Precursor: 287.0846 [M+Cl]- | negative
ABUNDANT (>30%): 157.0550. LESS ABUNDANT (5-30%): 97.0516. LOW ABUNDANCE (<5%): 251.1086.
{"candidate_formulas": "C8H18FN4O2P (+0.2 ppm), C10H16N6S (-2.0 ppm), C11H22Cl2N2 (-3.2 ppm), C14H17FO3 (-3.9 ppm), C12H17ClN4 (+4.1 ppm); 10 CHNOPSFCl formulas within 5 ppm", "formula": "C10H16N6S", "fragments": "251.1086 C10H15N6S-, 157.0550 C5H9N4S-, 97.0516 C3H5N4-", "class": "Imidazoles", "smiles": "CN=C(NC#N)NCCSCc1nc[nH]c1C", "name": "cimetidine", "instrument": "Orbitrap ID-X", "collision_energy": "NCE 20%"}
